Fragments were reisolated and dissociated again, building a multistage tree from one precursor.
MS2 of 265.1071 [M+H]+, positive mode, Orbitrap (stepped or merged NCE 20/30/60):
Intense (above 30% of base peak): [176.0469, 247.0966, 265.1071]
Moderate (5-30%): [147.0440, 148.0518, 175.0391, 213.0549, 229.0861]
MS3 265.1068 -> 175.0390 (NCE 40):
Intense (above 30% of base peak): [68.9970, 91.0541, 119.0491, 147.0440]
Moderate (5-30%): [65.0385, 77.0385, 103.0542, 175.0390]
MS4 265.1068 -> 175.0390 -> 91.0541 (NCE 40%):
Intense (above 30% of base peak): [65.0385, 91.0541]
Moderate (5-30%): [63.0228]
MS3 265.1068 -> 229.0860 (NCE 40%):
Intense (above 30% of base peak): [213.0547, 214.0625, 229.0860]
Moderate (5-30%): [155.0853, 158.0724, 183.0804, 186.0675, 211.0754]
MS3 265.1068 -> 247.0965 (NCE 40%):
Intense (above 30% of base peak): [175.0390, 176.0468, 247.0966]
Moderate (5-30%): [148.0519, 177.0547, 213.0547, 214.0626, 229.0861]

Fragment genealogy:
C14H17O5+ -(C4H10O2)-> C10H7O3+
C14H17O5+ -(H4O2)-> C14H13O3+
C14H17O5+ -(H2O)-> C14H15O4+
{"formula": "C14H16O5", "name": "(+)-Peusedanol", "smiles": "CC(C)(O)C(O)Cc1cc2ccc(=O)oc2cc1O"}
